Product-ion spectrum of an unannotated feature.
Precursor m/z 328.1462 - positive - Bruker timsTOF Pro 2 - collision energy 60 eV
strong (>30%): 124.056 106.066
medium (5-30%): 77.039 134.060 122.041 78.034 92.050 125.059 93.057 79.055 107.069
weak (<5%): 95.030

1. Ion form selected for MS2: [M+H]+
2. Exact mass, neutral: 327.1383
3. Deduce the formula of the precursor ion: C18H19FN3O2+
4. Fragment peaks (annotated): 124.056 C7H7FN+; 106.066 C7H8N+; 77.039 C6H5+
5. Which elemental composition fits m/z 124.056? C7H7FN+
6. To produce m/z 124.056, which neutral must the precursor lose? C11H12N2O2
7. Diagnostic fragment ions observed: 77.039 = phenyl
8. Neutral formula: C18H18FN3O2
9. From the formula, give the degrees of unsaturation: 11
10. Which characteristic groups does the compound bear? amide; lactam; benzene ring; pyridine; aryl fluoride
11. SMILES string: O=C(CCc1cccnc1)NC1CCN(c2ccccc2F)C1=O
